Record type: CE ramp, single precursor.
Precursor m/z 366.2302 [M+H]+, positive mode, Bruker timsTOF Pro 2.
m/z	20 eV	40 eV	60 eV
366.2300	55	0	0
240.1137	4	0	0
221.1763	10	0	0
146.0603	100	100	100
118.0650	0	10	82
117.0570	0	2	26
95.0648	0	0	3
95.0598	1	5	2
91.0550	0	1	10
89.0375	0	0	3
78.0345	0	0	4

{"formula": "C21H27N5O", "smiles": "Cn1ccnc1CN(C(=O)c1ccc2c(c1)CCN2)C1CC12CCNCC2"}
